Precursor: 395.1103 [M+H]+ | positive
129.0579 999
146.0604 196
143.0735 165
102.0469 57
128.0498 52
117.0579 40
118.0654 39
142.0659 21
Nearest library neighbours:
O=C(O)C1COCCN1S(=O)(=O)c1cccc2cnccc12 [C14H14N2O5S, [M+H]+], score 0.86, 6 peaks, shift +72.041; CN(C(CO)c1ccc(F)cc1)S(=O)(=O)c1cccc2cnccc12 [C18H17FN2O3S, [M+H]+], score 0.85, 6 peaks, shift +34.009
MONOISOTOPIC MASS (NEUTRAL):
394.1021
Formula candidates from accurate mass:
C18H22N2O4S2 (+2.3 ppm), C13H29Cl2N2O3PS (+4.2 ppm), C14H20ClFN4O6 (-6.4 ppm), C11H19N6O8P (+7.2 ppm); 188 CHNOPSFCl formulas within 10 ppm
Provide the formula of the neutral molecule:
C18H22N2O4S2
Main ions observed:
129.0579 C9H7N+, 128.0498 C9H6N+
Elucidated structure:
O=S(=O)(c1ccc2ncccc2c1)N1CCS(=O)(=O)C2(CCCCC2)C1
Identified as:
4-(quinoline-6-sulfonyl)-1lambda6-thia-4-azaspiro[5.5]undecane-1,1-dione
MS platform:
Bruker timsTOF Pro 2
CE:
60 eV
Collision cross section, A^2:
197.4
